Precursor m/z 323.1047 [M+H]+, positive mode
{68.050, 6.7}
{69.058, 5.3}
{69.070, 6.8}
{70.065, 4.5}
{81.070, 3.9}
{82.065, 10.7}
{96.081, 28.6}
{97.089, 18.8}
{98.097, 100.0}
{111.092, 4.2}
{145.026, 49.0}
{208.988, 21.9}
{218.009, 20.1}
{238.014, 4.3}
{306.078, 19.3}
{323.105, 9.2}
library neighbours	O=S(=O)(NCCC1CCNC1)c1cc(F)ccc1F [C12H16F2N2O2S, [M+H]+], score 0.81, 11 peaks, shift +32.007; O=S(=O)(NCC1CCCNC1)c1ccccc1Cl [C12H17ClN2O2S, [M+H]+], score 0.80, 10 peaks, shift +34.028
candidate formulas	C7H17ClF2N6O4 (+2.0 ppm), C13H20FO6P (-2.3 ppm), C12H20Cl2N4O2 (+3.4 ppm), C13H17F3N2O2S (+3.5 ppm); 70 CHNOPSFCl formulas within 10 ppm
formula	C13H17F3N2O2S
rdbe	5
smiles	O=S(=O)(NCCC1CCNC1)c1ccccc1C(F)(F)F
instrument	Bruker timsTOF Pro 2
collision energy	40 eV
ccs	165.5
